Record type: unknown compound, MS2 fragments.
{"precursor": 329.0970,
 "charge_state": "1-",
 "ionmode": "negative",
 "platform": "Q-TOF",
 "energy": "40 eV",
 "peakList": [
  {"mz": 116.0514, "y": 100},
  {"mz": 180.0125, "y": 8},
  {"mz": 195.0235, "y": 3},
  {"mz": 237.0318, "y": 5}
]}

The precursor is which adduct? [M-H]-. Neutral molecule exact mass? 330.1038. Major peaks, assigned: 180.0125 C8H6NO2S-; 116.0514 C8H6N-. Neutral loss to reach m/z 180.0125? C9H11NO. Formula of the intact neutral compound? C17H18N2O3S. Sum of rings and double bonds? 10. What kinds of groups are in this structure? alcohol, nitrile, sulfonamide, benzene ring. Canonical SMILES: N#Cc1cccc(CS(=O)(=O)NCC(O)Cc2ccccc2)c1. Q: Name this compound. 1-(3-cyanophenyl)-N-(2-hydroxy-3-phenylpropyl)methanesulfonamide.
